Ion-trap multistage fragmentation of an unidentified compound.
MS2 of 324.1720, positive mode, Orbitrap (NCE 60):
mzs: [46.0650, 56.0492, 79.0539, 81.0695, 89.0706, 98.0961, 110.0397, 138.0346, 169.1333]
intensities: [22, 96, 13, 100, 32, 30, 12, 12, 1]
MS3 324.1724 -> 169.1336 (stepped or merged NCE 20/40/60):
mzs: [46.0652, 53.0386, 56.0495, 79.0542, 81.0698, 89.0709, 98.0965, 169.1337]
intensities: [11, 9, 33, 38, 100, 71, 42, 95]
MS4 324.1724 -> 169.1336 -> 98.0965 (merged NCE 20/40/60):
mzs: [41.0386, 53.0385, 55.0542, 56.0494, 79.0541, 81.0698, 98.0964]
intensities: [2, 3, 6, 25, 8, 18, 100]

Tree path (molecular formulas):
C16H23FN3O3+ -(C7H6FNO2)-> C9H17N2O+ -(C3H5NO)-> C6H12N+
{"adduct": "[M+H]+", "formula": "C16H22FN3O3", "smiles": "CCNC(=O)NC1CCCC(OC(=O)Nc2ccc(F)cc2)C1"}
